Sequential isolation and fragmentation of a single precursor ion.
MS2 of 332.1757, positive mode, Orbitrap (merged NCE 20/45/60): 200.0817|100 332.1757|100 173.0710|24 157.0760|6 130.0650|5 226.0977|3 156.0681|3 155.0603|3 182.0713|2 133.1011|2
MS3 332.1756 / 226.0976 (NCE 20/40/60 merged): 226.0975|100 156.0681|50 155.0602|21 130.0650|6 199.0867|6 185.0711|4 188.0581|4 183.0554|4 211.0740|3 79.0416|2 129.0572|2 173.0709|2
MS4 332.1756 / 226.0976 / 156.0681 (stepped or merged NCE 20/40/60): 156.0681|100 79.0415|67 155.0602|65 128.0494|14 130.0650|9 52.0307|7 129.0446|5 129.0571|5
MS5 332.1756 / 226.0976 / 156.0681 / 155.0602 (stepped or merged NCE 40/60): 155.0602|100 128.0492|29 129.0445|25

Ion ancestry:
C21H22N3O+, minus C8H10 gives C13H12N3O+, minus C3H4NO gives C10H8N2+, minus H gives C10H7N2+
ADDUCT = [M+H]+
FORMULA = C21H21N3O
SMILES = Cc1ccc(C(C)NC(=O)c2ccc(-c3cccnc3)nc2)c(C)c1
